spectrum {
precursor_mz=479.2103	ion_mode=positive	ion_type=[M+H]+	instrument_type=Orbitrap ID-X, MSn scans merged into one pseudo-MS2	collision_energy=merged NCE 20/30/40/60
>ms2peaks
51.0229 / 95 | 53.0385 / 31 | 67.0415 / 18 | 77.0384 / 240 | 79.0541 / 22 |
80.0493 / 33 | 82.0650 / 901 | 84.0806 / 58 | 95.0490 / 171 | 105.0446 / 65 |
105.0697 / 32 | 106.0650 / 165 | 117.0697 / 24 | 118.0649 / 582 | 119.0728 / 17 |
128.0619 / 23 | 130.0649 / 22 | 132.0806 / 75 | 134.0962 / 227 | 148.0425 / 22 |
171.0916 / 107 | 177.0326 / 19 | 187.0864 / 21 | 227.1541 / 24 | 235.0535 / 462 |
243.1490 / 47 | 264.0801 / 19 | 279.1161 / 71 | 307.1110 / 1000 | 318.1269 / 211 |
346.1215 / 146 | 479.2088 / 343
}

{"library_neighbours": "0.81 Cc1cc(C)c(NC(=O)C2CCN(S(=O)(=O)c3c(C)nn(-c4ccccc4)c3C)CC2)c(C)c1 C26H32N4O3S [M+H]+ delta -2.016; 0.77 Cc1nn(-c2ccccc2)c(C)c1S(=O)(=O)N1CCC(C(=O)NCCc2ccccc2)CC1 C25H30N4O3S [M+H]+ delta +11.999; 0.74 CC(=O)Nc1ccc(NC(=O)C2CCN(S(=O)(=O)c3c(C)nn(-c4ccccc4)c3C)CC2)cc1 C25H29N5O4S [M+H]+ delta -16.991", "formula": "C26H30N4O3S", "precursor_ion": "C26H31N4O3S+", "fragments": "307.1110 C15H19N2O3S+; 118.0649 C8H8N+; 82.0650 C5H8N+", "diagnostic_ions": "77.0384 = phenyl", "groups": "amide, sulfonamide, benzene ring, piperidine, pyrazole", "smiles": "Cc1nn(-c2ccccc2)c(C)c1S(=O)(=O)N1CCC(C(=O)N2CCc3ccccc3C2)CC1", "name": "2-{1-[(3,5-DIMETHYL-1-PHENYL-1H-PYRAZOL-4-YL)SULFONYL]PIPERIDINE-4-CARBONYL}-1,2,3,4-TETRAHYDROISOQUINOLINE"}
